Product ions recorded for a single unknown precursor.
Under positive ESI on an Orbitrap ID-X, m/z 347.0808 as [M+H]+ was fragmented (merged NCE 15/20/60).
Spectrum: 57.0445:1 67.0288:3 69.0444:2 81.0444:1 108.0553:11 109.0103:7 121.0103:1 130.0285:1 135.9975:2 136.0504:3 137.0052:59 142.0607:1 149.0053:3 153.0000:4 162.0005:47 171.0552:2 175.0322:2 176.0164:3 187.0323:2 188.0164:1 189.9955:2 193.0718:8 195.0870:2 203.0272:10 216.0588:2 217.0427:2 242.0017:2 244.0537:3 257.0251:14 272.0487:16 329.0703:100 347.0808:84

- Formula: C15H14N4O4S
- Deduced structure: Cn1c(=O)c2nc(Sc3ccccc3C(=O)O)n(C)c2n(C)c1=O
